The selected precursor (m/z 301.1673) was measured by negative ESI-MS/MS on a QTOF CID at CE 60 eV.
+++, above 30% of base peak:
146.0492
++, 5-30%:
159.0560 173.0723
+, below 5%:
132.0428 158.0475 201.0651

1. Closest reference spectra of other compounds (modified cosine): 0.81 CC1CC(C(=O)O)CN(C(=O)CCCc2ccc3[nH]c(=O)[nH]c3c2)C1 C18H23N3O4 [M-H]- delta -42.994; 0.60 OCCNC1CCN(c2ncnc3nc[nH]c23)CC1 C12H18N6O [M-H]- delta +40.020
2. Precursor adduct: [M-H]-
3. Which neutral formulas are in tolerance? C16H22N4O2 (+1.0 ppm), C9H22N10S (-1.3 ppm), C16H27FO2S (+9.9 ppm); 17 CHNOPSFCl formulas within 10 ppm
4. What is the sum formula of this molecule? C16H22N4O2
5. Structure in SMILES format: CC1CNCCN1C(=O)CCCc1ccc2[nH]c(=O)[nH]c2c1
